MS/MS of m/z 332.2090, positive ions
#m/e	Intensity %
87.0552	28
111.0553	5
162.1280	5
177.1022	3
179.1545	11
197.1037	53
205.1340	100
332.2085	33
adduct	[M+H]+
candidate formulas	C17H25N5O2 (+2.7 ppm), C12H25F4N5O (+6.6 ppm), C22H25N3 (-9.4 ppm); 16 CHNOPSFCl formulas within 10 ppm
formula	C17H25N5O2
groups	aniline nitrogen; urea; benzene ring
smiles	CCN(CCNC(=O)NCCc1nc(C)no1)c1cccc(C)c1
name	1-{2-[ethyl(3-methylphenyl)amino]ethyl}-3-[2-(3-methyl-1,2,4-oxadiazol-5-yl)ethyl]urea
instrument	Bruker timsTOF Pro 2
collision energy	20 eV
ccs	181.9
